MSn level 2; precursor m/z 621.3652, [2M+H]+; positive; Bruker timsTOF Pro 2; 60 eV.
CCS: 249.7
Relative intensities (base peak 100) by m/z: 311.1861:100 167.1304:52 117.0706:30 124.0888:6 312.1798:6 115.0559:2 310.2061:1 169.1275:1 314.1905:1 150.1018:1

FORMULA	C18H22N4O
SMILES	CC(C)c1nnc2n1CCN(C(=O)C1CCc3ccccc31)C2
NAME	7-(2,3-dihydro-1H-indene-1-carbonyl)-3-(propan-2-yl)-5H,6H,7H,8H-[1,2,4]triazolo[4,3-a]pyrazine
